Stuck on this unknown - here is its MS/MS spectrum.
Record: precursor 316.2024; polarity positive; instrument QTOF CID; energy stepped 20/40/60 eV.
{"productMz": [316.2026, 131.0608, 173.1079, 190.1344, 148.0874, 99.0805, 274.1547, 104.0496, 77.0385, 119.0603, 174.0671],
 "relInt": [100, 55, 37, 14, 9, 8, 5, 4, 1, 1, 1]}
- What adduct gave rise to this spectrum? [M+H]+
- Which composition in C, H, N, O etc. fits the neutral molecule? C18H25N3O2
- Any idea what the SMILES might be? C(C)(C)n1c(CNC(=O)C2CCCOC2C)nc2ccccc21
